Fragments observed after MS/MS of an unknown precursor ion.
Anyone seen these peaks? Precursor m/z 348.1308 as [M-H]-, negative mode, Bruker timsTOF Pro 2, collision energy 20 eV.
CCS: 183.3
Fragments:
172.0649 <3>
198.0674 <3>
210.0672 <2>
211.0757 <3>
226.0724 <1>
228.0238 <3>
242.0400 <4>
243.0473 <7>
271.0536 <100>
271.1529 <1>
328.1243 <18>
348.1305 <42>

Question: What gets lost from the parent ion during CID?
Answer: FH (hydrogen fluoride) to 328.1243
Question: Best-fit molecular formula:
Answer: C16H20FN5OS
Question: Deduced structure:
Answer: n1nnc(C2CC2)n1-c1ccc(F)c(NC(=O)CSC(C)(C)C)c1
